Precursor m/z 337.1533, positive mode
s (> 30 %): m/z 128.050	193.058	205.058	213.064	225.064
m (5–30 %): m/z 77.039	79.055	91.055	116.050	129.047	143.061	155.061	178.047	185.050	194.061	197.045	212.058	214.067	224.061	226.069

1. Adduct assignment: [M+H]+
2. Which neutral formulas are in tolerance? C14H25ClN2O5 (+2.5 ppm), C18H19F3N2O (+3.2 ppm), C18H25ClN2S (+9.9 ppm); 51 CHNOPSFCl formulas within 10 ppm
3. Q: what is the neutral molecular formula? C18H19F3N2O
4. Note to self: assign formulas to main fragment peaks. 225.064 C11H8F3N2+, 213.064 C10H8F3N2+, 212.058 C10H7F3N2+, 197.045 C10H6F3N+, 193.058 C10H7F2N2+, 185.050 C11H6FN2+, 143.061 C9H7N2+
5. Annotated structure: OCC12CCC(CC1)N(c1cc(C(F)(F)F)nc3ccccc13)C2
6. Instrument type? Bruker timsTOF Pro 2
7. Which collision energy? 60 eV
8. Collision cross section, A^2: 175.8
